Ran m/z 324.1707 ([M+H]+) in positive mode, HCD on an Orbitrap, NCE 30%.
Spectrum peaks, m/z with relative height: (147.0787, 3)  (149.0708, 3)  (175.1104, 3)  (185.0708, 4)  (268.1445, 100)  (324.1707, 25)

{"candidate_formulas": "C19H21N3O2 (+0.1 ppm), C11H22F5N3O2 (+0.6 ppm), C11H25N5O4S (+2.2 ppm), C13H27Cl2N5 (-2.9 ppm), C17H26NO3P (-5.0 ppm); 15 CHNOPSFCl formulas within 5 ppm", "formula": "C19H21N3O2", "precursor_ion": "C19H22N3O2+", "fragments": "268.1445 C16H18N3O+; 185.0708 C11H9N2O+; 147.0787 C8H9N3+", "smiles": "c1ccc2c(c1)n(C)c(=NC(=O)CC)n2CCOc1ccccc1"}
